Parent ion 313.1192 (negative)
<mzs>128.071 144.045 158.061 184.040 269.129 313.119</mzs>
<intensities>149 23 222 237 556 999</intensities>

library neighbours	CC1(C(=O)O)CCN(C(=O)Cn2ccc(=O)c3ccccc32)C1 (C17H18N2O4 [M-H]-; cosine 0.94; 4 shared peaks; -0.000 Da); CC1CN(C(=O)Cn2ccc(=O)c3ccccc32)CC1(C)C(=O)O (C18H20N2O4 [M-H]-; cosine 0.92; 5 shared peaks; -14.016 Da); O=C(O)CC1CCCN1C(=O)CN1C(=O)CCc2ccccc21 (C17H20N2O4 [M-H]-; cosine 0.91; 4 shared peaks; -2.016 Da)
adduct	[M-H]-
formula	C17H18N2O4
fragments	269.129 C16H17N2O2-; 184.040 C11H6NO2-; 158.061 C10H8NO-; 128.071 C6H10NO2-
neutral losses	CO2 (carbon dioxide) to 269.129
groups	carboxylic acid, amide, benzene ring, pyridine, piperidine
smiles	O=C(O)C1CCCN(C(=O)Cn2ccc(=O)c3ccccc32)C1
instrument	Bruker timsTOF Pro 2
collision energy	20 eV
ccs	174.9
